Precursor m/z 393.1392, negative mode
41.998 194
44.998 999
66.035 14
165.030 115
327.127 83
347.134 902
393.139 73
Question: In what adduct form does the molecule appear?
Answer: [M+HCOO]-
Question: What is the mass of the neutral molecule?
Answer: 348.1409
Question: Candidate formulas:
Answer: C14H19F3N4O3 (+0.2 ppm), C20H20N4S (+0.4 ppm), C9H25FN6O3S2 (-1.0 ppm), C19H22ClFN2O (+1.5 ppm), C12H24F3N2O4P (-4.5 ppm); 37 CHNOPSFCl formulas within 5 ppm
Question: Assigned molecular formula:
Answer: C14H19F3N4O3
Question: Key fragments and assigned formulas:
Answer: 347.134 C14H18F3N4O3-, 327.127 C14H17F2N4O3-, 165.030 C7H5N2O3-, 41.998 CNO-
Question: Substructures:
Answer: amide, tertiary amine, urea, piperazine, furan, trifluoromethyl
Question: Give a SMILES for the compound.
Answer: N(Cc1ccc(C(N)=O)o1)C(=O)N1CCN(CC(F)(F)F)C(C)C1
Question: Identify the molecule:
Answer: N-[(5-carbamoylfuran-2-yl)methyl]-3-methyl-4-(2,2,2-trifluoroethyl)piperazine-1-carboxamide
Question: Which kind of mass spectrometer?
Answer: Orbitrap ID-X, MSn scans merged into one pseudo-MS2
Question: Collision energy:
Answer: stepped or merged NCE 15/20/40/60
